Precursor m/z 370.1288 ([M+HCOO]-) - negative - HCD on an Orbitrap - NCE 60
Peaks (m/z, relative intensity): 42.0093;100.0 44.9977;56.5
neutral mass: 325.1306
formula: C14H20ClN5O2
smiles: c1(CNc2nnnn2CCCC)cc(Cl)c(OC)c(OC)c1
